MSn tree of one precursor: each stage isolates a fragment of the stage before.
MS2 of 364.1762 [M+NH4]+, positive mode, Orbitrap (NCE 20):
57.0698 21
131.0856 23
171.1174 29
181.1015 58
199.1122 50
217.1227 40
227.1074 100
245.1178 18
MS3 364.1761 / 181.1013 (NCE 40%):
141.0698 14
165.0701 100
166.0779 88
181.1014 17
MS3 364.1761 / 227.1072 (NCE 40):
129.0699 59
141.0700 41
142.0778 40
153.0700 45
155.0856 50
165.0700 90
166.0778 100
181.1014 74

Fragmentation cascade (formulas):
C19H26NO6+, minus C5H13NO6 gives C14H13+
C19H26NO6+, minus C4H11NO4 gives C15H15O2+
What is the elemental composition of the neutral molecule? C19H22O6. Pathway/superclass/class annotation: Terpenoids; Sesquiterpenoids. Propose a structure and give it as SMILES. C=C(CO)C(=O)OC1CC(=C)C2CC(O)C(=C)C2C2OC(=O)C(=C)C12. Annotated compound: Cynaropicrin. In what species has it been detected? Centaurea solstitialis, Psephellus bellus, Saussurea salicifolia and 51 more.
